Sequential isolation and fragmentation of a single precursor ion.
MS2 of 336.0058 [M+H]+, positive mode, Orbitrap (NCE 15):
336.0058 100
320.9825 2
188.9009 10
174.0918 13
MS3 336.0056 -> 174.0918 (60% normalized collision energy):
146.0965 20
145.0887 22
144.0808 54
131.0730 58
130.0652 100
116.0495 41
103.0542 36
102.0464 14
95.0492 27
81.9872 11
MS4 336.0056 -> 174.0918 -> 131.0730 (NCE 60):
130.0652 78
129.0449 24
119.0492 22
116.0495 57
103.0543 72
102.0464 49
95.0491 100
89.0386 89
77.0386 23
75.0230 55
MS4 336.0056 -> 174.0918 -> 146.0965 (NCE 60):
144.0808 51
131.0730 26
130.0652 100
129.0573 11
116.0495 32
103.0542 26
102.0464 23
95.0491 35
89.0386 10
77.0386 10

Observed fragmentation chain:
C15H15BrNOS+ -(C4H3BrS)-> C11H12NO+ -(C2H3O)-> C9H9N+
C15H15BrNOS+ -(C4H3BrS)-> C11H12NO+ -(CO)-> C10H12N+
formula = C15H14BrNOS
smiles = CN(C)c1ccc(C=CC(=O)c2ccc(Br)s2)cc1
